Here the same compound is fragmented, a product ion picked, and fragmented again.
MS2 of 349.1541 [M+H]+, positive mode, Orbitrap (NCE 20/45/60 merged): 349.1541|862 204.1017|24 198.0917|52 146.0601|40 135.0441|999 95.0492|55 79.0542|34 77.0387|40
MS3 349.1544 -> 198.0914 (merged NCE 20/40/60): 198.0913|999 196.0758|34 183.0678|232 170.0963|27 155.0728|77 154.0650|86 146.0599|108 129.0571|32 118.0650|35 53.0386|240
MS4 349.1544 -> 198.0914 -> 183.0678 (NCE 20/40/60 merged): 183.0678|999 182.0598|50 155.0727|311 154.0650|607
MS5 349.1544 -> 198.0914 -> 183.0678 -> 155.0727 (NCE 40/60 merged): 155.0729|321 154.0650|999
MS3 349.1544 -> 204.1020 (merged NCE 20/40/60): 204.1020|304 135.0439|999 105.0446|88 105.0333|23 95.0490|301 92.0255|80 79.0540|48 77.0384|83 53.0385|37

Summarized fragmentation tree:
C21H21N2O3+ -(C8H9NO2)-> C13H12NO+ -(CH3)-> C12H9NO+ -(CO)-> C11H9N+
C21H21N2O3+ -(C9H7NO)-> C12H14NO2+
{"formula": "C21H20N2O3", "smiles": "COc1ccccc1C(=O)N1CCC(Oc2cccc3cccnc23)C1"}
